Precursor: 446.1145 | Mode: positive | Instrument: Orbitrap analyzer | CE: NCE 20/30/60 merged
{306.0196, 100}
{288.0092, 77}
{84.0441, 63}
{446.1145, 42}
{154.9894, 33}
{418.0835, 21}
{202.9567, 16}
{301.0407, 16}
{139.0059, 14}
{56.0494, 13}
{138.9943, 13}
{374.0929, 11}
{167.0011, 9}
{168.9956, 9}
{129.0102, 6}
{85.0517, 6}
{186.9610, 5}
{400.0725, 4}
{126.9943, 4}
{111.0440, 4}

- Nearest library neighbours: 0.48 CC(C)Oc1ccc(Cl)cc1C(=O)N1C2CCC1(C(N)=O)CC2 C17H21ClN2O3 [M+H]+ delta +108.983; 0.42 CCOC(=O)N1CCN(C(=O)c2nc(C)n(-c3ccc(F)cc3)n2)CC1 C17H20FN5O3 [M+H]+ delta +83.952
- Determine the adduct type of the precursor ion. [M+H]+
- Molecular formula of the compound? C18H24ClN3O6S
- Ion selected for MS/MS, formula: C18H25ClN3O6S+
- Which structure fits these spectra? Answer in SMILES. CCOC(=O)N1CCN(C(=O)c2ccc(Cl)c(S(=O)(=O)N3CCOCC3)c2)CC1
